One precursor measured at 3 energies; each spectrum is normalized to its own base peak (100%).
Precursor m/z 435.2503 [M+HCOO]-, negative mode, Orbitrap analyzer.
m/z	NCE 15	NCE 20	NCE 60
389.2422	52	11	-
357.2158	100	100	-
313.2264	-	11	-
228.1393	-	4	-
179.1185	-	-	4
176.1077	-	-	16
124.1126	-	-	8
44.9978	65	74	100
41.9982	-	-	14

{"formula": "C22H34N2O4", "smiles": "COC(=O)C(CC(C)C)NC(=O)CCCNC(=O)c1ccc(C(C)(C)C)cc1"}
